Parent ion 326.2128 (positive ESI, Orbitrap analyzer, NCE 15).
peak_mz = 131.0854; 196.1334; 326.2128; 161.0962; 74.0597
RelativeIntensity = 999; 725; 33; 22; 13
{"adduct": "[M+H]+", "neutral_mass": "325.2042", "formula": "C21H27NO2", "smiles": "CCc1ccccc1OCC(O)CNC1CCCc2ccccc21"}
